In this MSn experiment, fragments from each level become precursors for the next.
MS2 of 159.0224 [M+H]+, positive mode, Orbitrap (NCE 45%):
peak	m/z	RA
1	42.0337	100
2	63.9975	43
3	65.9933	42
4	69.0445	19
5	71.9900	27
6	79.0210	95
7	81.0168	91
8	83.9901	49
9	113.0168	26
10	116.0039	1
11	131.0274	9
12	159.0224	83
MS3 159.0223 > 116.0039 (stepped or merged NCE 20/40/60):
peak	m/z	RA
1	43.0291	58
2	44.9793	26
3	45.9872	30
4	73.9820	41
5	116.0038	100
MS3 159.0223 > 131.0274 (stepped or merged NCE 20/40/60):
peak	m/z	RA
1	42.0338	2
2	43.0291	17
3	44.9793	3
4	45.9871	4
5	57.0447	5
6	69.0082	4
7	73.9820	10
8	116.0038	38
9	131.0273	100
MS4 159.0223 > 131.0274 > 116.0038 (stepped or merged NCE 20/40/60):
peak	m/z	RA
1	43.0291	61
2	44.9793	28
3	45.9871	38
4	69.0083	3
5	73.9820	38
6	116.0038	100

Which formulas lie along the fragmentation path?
C5H7N2O2S+ -(C2H3O)-> C3H4N2OS+
C5H7N2O2S+ -(CO)-> C4H7N2OS+ -(CH3)-> C3H4N2OS+
1. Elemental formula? C5H6N2O2S
2. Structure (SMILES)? OC(=O)c1csc(NC)n1
